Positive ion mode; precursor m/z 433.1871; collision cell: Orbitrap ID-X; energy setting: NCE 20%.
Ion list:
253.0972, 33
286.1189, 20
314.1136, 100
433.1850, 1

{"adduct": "[M+H]+", "neutral_mass": "432.1798", "formula": "C24H24N4O4", "fragments": "314.1136 C16H16N3O4+; 286.1189 C15H16N3O3+; 253.0972 C15H13N2O2+", "smiles": "O=C(c1ccco1)N1CCN(C(=O)c2cccn2CC(=O)N2CCc3ccccc32)CC1"}
